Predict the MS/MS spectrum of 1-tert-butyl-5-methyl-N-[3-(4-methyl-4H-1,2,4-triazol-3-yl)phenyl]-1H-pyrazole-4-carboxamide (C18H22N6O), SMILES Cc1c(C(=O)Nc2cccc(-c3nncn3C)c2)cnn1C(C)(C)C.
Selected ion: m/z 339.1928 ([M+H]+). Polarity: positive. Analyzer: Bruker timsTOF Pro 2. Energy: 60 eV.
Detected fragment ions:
109.040/100 (C5H5N2O+)
175.099/68 (C9H11N4+)
201.078/26 (C10H9N4O+)
158.072/11 (C9H8N3+)
92.050/10 (C6H6N+)
176.096/10
160.075/9
148.088/9 (C8H10N3+)
134.071/7 (C7H8N3+)
160.051/6
147.081/5
146.072/5 (C8H8N3+)
133.078/5 (C8H9N2+)
174.091/4
173.083/4 (C9H9N4+)
90.034/4 (C6H4N+)
119.061/4 (C7H7N2+)
283.130/3 (C14H15N6O+)
104.050/3 (C7H6N+)
131.062/3 (C8H7N2+)
